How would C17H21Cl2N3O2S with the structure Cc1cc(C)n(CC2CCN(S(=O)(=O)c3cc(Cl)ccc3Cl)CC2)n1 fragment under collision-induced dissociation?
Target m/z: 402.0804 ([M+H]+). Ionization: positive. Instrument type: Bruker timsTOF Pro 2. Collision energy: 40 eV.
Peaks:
306.012/999 [C12H14Cl2NO2S+]
208.923/612 [C6H3Cl2O2S+]
97.089/377 [C6H11N+]
96.081/359 [C6H10N+]
237.950/240 [C7H6Cl2NO2S+]
144.961/215 [C6H3Cl2+]
97.076/213 [C5H9N2+]
172.967/122
251.965/109 [C8H8Cl2NO2S+]
69.070/97 [C5H9+]
82.065/87 [C5H8N+]
402.080/77 [C17H22Cl2N3O2S+]
